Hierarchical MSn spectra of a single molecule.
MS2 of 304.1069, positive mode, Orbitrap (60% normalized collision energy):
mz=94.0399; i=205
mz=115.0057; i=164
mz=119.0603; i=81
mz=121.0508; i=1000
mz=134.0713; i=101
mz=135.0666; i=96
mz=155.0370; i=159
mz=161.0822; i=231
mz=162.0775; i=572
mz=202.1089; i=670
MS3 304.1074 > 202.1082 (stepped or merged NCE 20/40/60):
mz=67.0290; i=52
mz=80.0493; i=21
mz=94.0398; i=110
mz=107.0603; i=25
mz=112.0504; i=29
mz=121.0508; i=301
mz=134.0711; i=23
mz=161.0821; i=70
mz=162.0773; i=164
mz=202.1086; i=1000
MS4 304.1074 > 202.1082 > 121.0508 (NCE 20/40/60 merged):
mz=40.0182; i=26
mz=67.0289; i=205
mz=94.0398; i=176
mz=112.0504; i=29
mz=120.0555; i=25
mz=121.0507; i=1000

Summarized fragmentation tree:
C13H15ClN7+ -(C3H3ClN2)-> C10H12N5+ -(C5H7N)-> C5H5N4+
adduct	[M+H]+
formula	C13H14ClN7
smiles	Cc1nnc2c(N3CC(Cn4cc(Cl)cn4)C3)nccn12
